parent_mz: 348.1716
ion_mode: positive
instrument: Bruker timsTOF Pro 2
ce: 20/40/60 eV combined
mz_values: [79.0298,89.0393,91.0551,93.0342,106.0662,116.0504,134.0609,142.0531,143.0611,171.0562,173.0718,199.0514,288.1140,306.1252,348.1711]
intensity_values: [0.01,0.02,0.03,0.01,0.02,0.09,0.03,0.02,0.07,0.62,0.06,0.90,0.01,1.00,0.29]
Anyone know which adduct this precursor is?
[M+H]+
Give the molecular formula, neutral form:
C21H21N3O2
Fragment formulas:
306.1252 C18H16N3O2+, 199.0514 C11H7N2O2+, 171.0562 C10H7N2O+, 143.0611 C9H7N2+, 116.0504 C8H6N+
Which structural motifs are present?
amide, benzene ring
SMILES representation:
Cc1cccc(C(C)C)c1NC(=O)c1cccc(Oc2cnccn2)c1
